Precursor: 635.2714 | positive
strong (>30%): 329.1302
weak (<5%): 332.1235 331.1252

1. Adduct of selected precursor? [2M+Na]+
2. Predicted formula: C16H22N2O2S
3. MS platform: Bruker timsTOF Pro 2
4. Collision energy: 20 eV
5. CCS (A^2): 247.0
